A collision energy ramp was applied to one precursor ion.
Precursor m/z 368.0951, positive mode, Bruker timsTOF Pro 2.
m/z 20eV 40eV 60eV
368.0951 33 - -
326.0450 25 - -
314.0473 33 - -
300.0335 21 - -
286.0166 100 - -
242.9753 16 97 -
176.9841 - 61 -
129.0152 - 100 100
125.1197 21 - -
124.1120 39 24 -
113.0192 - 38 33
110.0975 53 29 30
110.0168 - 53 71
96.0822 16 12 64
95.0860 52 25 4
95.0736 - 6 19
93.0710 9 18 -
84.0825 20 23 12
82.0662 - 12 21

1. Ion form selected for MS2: [M+H]+
2. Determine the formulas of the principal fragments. 314.0473 C11H12F4NO3S+, 300.0335 C10H10F4NO3S+, 286.0166 C9H8F4NO3S+, 125.1197 C8H15N+, 124.1120 C8H14N+, 110.0975 C7H12N+, 110.0168 C6H3FO+, 96.0822 C6H10N+
3. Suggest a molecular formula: C15H17F4NO3S
4. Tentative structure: CN(C(C1CC1)C1CC1)S(=O)(=O)c1c(F)cccc1OC(F)(F)F
